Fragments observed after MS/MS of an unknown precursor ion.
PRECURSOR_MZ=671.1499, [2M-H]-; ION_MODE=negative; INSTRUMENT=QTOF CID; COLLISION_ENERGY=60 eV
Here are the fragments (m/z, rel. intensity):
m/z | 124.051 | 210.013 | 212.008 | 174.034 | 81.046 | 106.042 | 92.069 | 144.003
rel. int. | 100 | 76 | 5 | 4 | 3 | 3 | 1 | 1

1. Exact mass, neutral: 336.0789
2. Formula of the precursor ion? C30H27Cl2F2N8O4-
3. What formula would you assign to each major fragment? 124.051 C5H6N3O-
4. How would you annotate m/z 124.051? C5H6N3O-
5. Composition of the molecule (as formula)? C15H14ClFN4O2
6. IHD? 10
7. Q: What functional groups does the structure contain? amide; lactam; benzene ring; pyrazole; aryl fluoride; aryl chloride
8. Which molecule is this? N-[1-(4-chloro-3-fluorophenyl)-5-oxopyrrolidin-3-yl]-2-(1H-pyrazol-5-yl)acetamide
9. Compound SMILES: O=C(Cc1ccn[nH]1)NC1CC(=O)N(c2ccc(Cl)c(F)c2)C1
